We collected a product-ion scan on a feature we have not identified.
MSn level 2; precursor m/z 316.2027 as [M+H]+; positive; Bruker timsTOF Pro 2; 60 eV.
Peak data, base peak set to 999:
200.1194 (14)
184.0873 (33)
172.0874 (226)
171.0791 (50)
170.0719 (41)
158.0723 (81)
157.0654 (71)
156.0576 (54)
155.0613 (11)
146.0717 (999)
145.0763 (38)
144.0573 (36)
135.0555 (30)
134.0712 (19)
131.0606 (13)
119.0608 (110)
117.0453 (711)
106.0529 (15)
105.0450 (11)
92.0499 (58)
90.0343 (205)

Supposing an [M+H]+ ion, M works out to 316.2027 - 1.0073 = 315.1954 Da.
How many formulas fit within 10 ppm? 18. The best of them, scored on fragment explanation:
C9H27FN7O2P +2.0 ppm, 17%
C18H25N3O2 +2.4 ppm, 100%
C11H22FN9O +7.3 ppm, 21%
C13H23F2N7 -9.1 ppm, 18%
C15H26F5N -9.9 ppm, 17%
C18H25N3O2 was retained as the molecular formula: +2.4 ppm, RDBE 8, best fragment agreement.
Fragments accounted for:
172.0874 C10H10N3+, loss of C8H16O2
146.0717 C8H8N3+, loss of C10H18O2
119.0608 C7H7N2+, loss of C11H19NO2
117.0453 C7H5N2+, loss of C11H21NO2
90.0343 C6H4N+, loss of C12H22N2O2
Structural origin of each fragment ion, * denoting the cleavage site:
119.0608 *c1ccc(C)c(C#N)n1
117.0453 *c1ccc(C)c(C#N)n1
90.0343 *c1ccc(C)c(*)n1
Annotation: Cc1ccc(N2CCC(OCC3CCCCO3)CC2)nc1C#N, C18H25N3O2
A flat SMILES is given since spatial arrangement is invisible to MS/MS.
